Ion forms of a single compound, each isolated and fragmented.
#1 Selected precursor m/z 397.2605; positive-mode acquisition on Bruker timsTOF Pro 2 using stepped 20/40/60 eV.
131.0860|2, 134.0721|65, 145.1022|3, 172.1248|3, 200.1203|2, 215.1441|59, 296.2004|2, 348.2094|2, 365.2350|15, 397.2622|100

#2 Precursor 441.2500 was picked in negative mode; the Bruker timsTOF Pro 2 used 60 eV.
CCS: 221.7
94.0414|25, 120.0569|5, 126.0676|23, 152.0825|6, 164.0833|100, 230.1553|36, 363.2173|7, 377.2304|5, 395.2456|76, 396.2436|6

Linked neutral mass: 396.2532 from 397.2605 as [M+H]+, 396.2518 from 441.2500 as [M+HCOO]-
FORMULA: C23H32N4O2
FRAGMENTS: from the [M+HCOO]- precursor, 395.2456 C23H31N4O2-; 230.1553 C15H20NO-; 164.0833 C8H10N3O-; 126.0676 C5H8N3O-; 94.0414 C4H4N3-
SMILES: COCc1nc2n(n1)CC(NC(=O)c1ccc3c(c1)C(C)(C)CCC3(C)C)CC2
